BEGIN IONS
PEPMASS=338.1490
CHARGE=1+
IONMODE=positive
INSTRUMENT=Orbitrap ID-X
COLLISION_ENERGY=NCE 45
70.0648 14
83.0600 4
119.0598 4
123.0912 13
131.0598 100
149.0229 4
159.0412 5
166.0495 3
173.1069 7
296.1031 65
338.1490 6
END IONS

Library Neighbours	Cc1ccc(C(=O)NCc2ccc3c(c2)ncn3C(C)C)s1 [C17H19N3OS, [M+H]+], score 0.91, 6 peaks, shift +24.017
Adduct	[M+H]+
Neutral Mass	337.1426
Formula	C19H19N3O3
Fragments	296.1031 C16H14N3O3+; 173.1069 C11H13N2+; 149.0229 C8H5O3+; 131.0598 C8H7N2+; 119.0598 C7H7N2+
Name	N-{[1-(PROPAN-2-YL)-1H-1,3-BENZODIAZOL-5-YL]METHYL}-2H-1,3-BENZODIOXOLE-5-CARBOXAMIDE
Smiles	CC(C)n1cnc2cc(CNC(=O)c3ccc4c(c3)OCO4)ccc21
